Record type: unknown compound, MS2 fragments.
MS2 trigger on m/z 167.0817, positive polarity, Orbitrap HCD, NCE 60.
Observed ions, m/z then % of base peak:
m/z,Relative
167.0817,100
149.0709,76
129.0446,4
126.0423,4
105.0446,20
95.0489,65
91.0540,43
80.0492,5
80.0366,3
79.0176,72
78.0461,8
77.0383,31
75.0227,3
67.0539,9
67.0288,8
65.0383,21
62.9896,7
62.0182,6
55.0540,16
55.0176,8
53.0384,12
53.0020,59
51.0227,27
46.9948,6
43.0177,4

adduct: [M+H]+
neutral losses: H2O (water) to 149.0709
formula: C8H10N2O2
name: 4,5,6,7-Tetrahydropyrazolo[1,5-a]pyridine-2-carboxylic acid
smiles: O=C(O)c1cc2n(n1)CCCC2
